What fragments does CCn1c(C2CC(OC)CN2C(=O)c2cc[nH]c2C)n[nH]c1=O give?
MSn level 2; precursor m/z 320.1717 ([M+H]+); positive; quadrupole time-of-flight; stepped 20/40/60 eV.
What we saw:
abundant [30-100%] at m/z 108.0447 [C6H6NO+].
less abundant [5-30%] at m/z 213.1351 [C9H17N4O2+],320.1714 [C15H22N5O3+],100.0759 [C5H10NO+],114.0666 [C4H8N3O+].
low abundance [0-5%] at m/z 80.0502 [C5H6N+],86.0345 [C2H4N3O+],68.0496 [C4H6N+].
